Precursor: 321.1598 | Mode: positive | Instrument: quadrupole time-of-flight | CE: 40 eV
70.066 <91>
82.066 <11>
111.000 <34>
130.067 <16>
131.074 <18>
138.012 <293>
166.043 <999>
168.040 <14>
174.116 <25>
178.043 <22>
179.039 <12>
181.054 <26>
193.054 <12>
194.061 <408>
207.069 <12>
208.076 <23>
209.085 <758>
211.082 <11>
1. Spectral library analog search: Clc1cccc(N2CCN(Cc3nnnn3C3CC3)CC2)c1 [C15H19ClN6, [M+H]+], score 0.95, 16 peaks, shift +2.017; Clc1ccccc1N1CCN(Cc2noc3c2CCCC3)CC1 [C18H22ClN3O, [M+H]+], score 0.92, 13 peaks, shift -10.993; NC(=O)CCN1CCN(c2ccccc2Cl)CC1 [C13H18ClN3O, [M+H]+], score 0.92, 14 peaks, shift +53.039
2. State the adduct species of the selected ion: [M+H]+
3. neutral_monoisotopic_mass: 320.1516
4. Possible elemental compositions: C13H20N8S (-2.0 ppm), C15H21ClN6 (+2.8 ppm), C9H22F2N4O6 (+5.6 ppm); 35 CHNOPSFCl formulas within 10 ppm
5. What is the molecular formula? C15H21ClN6
6. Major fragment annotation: 209.085 C11H14ClN2+; 194.061 C10H11ClN2+; 166.043 C9H9ClN+; 138.012 C7H5ClN+; 70.066 C4H8N+
7. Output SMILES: CCCn1nnnc1CN1CCN(c2cccc(Cl)c2)CC1
